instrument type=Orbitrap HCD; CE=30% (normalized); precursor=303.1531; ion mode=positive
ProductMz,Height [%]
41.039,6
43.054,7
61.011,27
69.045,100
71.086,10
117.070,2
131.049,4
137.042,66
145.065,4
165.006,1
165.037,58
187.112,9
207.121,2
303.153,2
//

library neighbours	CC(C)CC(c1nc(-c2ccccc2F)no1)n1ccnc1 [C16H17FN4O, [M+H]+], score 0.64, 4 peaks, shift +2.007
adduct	[M+H]+
formula	C17H22N2OS
fragments	187.112 C13H15O+, 165.037 C9H9OS+, 137.042 C8H9S+, 71.086 C5H11+, 69.045 C3H5N2+
class	Benzenoids / Phenol ethers
smiles	CCCCCOc1ccccc1C(=CSC)n1ccnc1
name	Neticonazole
